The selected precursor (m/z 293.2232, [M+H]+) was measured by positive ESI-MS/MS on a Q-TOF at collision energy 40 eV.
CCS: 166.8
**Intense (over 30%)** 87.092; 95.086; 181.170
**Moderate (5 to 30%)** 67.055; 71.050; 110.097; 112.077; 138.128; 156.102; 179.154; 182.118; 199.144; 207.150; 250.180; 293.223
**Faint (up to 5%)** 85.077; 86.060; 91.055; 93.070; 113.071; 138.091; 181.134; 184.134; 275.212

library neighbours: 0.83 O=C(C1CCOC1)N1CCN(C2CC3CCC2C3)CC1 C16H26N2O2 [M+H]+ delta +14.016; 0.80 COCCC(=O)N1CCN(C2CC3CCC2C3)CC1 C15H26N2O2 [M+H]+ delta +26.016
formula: C17H28N2O2
precursor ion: C17H29N2O2+
smiles: O=C(CC1CCCO1)N1CCN(C2CC3CCC2C3)CC1
